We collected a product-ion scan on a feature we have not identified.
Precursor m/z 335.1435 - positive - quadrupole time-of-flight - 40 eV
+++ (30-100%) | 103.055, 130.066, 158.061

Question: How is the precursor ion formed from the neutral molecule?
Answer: [M+H]+
Question: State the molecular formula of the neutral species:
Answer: C17H22N2O3S
Question: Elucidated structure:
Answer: C=CCN(Cc1coc(-c2ccccc2)n1)S(=O)(=O)C(C)(C)C
